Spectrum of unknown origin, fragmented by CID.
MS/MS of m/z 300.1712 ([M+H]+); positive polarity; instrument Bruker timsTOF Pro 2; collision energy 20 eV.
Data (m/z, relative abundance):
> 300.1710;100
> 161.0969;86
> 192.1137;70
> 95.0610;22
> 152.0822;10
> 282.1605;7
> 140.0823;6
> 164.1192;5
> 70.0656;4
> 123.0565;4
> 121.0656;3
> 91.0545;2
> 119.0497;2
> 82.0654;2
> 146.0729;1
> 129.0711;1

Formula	C17H21N3O2
Smiles	c1cc(C2CCCN2C(=O)Cn2cc(C)cn2)ccc1OC
